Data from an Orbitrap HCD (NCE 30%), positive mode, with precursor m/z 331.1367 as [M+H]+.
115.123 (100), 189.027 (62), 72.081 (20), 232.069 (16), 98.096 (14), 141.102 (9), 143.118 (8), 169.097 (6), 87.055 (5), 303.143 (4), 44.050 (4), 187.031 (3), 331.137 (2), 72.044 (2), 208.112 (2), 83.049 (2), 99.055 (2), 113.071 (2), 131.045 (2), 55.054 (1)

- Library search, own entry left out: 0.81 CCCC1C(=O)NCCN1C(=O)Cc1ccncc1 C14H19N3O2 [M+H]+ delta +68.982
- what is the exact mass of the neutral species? 330.1304
- Molecular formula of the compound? C14H17F3N4O2
- Which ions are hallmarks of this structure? 72.081 = valine immonium
- In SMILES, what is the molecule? CC(C)C1C(=O)NCCN1C(=O)Nc1ccc(C(F)(F)F)nc1
